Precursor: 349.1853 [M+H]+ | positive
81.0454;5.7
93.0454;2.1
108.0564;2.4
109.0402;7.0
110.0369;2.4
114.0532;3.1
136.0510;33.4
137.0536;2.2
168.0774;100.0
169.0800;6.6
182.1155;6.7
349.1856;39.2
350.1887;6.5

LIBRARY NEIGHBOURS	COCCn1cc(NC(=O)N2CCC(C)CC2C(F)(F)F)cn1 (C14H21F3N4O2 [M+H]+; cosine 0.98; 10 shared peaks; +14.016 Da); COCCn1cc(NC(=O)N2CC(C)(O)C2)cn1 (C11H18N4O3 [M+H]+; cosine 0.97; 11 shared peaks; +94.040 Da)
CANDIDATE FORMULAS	C11H25N8O3P (-2.0 ppm), C15H23F3N4O2 (+2.0 ppm), C14H28ClF3N2O2 (-3.2 ppm), C17H26F2O5 (+9.2 ppm), C15H28F4O2S (+9.8 ppm); 44 CHNOPSFCl formulas within 10 ppm
FORMULA	C15H23F3N4O2
PRECURSOR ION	C15H24F3N4O2+
GROUPS	methoxy, urea, pyrazole, trifluoromethyl
SMILES	COCCn1cc(NC(=O)N(CCC(F)(F)F)C2CCCC2)cn1
INSTRUMENT	Bruker timsTOF Pro 2
COLLISION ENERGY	stepped 20/40/60 eV
CCS	185.4
